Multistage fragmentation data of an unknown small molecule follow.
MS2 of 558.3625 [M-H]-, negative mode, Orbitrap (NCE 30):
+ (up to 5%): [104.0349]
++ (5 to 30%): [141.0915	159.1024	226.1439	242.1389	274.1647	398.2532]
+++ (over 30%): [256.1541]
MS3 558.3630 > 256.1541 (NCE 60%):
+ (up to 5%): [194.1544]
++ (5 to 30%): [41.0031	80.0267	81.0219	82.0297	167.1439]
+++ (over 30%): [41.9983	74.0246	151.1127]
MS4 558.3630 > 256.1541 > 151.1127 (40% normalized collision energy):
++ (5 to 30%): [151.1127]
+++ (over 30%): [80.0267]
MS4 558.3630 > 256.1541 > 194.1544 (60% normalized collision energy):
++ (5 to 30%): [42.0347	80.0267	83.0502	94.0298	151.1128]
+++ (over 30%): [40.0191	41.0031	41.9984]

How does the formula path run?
C29H52NO9- -(C16H30O5)-> C13H22NO4- -(C3H7NO3)-> C10H15O-
C29H52NO9- -(C16H30O5)-> C13H22NO4- -(CH2O3)-> C12H20NO-
State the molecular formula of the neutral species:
C29H53NO9
Please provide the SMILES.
CC(C)CCCCC(CC(=O)NC(CO)C(=O)O)OC(=O)CC(CCC(C)C)OC(=O)CC(O)CCC(C)C
